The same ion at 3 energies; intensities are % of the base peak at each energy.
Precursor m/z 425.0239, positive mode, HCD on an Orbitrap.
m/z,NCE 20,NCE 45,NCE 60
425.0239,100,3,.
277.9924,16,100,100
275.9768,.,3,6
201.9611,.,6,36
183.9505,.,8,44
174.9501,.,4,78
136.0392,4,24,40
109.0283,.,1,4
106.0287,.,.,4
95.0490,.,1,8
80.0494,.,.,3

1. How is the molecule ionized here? [M+H]+
2. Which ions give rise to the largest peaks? 136.0392 C7H6NO2+
3. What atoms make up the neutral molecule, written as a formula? C19H13BrN4O3
4. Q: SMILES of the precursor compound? c1(Nc2ccc3c(c2)OCO3)c(-c2cccc(O)c2)nc2cnc(Br)cn12
5. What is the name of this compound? 3-{3-[(2H-1,3-BENZODIOXOL-5-YL)AMINO]-6-BROMOIMIDAZO[1,2-A]PYRAZIN-2-YL}PHENOL
